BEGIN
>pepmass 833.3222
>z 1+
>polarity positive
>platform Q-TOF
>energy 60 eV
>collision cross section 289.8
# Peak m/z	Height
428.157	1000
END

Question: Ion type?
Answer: [2M+Na]+
Question: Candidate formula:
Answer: C21H22F3N3O2
Question: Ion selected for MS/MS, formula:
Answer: C42H44F6N6NaO4+
